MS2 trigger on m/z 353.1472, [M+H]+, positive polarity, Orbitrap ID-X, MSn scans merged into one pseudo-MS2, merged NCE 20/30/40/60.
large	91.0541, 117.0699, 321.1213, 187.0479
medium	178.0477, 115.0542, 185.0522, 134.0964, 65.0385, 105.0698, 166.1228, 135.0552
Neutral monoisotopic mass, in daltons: 352.1399. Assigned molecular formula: C18H19F3N2O2. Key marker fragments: 91.0541 = benzyl/tropylium. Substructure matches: amide, methoxy, benzene ring, pyridine, trifluoromethyl. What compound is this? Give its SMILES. n1c(CC(=O)NC(COC)Cc2ccccc2)cccc1C(F)(F)F.
